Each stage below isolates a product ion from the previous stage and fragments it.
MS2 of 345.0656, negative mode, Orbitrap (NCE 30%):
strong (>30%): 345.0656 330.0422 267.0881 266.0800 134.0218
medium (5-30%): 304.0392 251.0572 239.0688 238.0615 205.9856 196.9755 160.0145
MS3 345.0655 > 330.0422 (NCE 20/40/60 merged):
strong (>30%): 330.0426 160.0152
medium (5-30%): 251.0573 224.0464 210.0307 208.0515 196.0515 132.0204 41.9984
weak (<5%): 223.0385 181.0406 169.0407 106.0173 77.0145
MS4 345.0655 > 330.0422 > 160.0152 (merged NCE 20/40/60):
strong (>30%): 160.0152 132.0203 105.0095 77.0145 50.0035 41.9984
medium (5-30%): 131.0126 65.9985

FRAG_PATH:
C15H13N4O4S- -(CH3)-> C14H10N4O4S- -(C7H8NO2S)-> C7H2N3O2-
Adduct: [M-H]-
Formula: C15H14N4O4S
Smiles: Cc1noc2ncc(NC(=O)c3cccc(NS(C)(=O)=O)c3)cc12
